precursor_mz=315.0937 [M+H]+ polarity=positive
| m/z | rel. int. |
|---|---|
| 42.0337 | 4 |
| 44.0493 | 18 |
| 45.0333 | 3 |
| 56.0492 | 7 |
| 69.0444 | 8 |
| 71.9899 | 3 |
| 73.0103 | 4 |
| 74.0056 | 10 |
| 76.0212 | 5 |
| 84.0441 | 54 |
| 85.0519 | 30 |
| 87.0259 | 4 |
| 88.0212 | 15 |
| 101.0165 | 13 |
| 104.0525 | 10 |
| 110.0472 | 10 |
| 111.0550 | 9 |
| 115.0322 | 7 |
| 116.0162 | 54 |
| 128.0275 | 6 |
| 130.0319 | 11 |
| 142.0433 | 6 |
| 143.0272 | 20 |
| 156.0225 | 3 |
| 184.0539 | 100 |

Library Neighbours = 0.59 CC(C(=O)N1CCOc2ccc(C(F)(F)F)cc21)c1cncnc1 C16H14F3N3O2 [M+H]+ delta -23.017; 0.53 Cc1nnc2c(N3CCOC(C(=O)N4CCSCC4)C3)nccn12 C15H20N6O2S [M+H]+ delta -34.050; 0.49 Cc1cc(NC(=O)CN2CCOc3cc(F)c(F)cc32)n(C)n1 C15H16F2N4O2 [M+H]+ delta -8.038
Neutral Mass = 314.0871
Candidate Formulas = C11H14N4O7 (+0.6 ppm), C8H14F3N6O2P (-1.2 ppm), C12H18N4O2S2 (-2.2 ppm), C14H19ClN2O2S (+2.7 ppm); 36 CHNOPSFCl formulas within 5 ppm
Formula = C12H18N4O2S2
Name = 4-(3-methyl-1,2,4-thiadiazol-5-yl)-2-(thiomorpholine-4-carbonyl)morpholine
Smiles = C1(C(=O)N2CCSCC2)CN(c2nc(C)ns2)CCO1
Instrument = Orbitrap ID-X
Collision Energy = NCE 60%
